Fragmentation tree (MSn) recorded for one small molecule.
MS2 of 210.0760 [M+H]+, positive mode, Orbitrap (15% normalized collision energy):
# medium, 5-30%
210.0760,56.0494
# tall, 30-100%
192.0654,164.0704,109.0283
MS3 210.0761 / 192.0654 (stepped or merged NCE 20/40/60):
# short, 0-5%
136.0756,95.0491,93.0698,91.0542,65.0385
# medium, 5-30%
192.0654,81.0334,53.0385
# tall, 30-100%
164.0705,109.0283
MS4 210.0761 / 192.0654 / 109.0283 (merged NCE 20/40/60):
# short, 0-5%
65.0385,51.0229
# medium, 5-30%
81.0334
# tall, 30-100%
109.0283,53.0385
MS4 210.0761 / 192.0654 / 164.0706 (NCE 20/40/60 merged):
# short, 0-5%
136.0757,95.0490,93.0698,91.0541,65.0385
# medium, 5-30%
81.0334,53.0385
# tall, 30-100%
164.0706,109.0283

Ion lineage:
C10H12NO4+, minus H2O gives C10H10NO3+, minus C4H5NO gives C6H5O2+
C10H12NO4+, minus H2O gives C10H10NO3+, minus CO gives C9H10NO2+
1. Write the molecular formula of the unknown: C10H11NO4
2. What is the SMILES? Cc1ccoc1C(=O)NC1(C(=O)O)CC1
